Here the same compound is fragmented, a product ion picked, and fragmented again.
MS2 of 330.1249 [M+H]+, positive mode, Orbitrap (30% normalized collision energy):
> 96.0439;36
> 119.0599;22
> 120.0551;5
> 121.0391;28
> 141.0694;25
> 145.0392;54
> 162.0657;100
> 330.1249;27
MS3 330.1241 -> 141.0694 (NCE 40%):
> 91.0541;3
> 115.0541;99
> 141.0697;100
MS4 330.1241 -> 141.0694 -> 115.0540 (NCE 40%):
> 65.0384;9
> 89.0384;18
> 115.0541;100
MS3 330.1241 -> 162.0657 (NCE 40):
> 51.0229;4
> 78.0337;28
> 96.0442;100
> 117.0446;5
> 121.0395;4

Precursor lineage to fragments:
C20H16N3O2+ -(C9H7N3O2)-> C11H9+ -(C2H2)-> C9H7+
C20H16N3O2+ -(C12H8O)-> C8H8N3O+
{"formula": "C20H15N3O2", "smiles": "O=C(Cc1cccc2ccccc12)Nc1cc(-c2ccccn2)no1", "name": "2-(NAPHTHALEN-1-YL)-N-[3-(PYRIDIN-2-YL)-1,2-OXAZOL-5-YL]ACETAMIDE"}
